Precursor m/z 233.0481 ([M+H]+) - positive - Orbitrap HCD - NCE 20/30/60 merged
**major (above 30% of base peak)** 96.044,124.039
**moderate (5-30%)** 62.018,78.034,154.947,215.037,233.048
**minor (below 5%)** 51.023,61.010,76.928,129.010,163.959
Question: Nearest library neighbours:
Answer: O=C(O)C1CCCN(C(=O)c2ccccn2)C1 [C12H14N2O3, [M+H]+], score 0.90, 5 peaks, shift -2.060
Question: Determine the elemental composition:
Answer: C12H9ClN2O
Question: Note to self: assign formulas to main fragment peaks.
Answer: 215.037 C12H8ClN2+; 78.034 C5H4N+
Question: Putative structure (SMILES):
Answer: c1cccc(C(=O)Nc2cccc(Cl)c2)n1
Question: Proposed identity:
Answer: 2-picolinic-acid 3-chloroaniline
